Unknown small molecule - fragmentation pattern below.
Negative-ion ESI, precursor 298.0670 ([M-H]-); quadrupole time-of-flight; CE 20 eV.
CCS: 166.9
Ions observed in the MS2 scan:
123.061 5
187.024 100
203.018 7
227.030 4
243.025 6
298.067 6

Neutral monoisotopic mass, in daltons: 299.0740. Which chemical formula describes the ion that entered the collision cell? C12H13FN3O3S-. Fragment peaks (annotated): 187.024 C8H8FO2S-, 123.061 C8H8F-. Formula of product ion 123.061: C8H8F-. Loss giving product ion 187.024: C4H5N3O. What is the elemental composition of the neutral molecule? C12H14FN3O3S. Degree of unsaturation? 7. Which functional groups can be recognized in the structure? aniline nitrogen, sulfonamide, benzene ring, aryl fluoride. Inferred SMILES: CCc1nonc1NS(=O)(=O)c1cc(C)c(F)c(C)c1.
